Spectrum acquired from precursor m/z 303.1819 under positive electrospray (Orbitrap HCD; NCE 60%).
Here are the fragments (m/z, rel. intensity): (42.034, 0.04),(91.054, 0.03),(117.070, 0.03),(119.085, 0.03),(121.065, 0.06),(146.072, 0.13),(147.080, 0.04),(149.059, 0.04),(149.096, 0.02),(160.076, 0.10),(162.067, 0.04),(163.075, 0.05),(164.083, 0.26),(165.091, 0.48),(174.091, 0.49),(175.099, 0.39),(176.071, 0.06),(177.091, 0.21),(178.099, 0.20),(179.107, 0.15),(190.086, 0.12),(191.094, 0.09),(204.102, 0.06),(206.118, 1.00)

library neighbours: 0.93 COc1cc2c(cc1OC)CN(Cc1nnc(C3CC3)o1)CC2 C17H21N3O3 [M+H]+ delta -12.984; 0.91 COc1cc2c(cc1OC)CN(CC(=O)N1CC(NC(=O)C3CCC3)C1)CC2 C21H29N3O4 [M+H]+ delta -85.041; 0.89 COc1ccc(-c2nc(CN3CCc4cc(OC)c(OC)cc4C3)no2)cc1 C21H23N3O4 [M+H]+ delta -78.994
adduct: [M+H]+
formula: C16H22N4O2
groups: methoxy, tertiary amine, benzene ring
smiles: COc1cc2c(cc1OC)CN(Cc1nnc(C)n1C)CC2
name: 2-[(4,5-dimethyl-4H-1,2,4-triazol-3-yl)methyl]-6,7-dimethoxy-1,2,3,4-tetrahydroisoquinoline
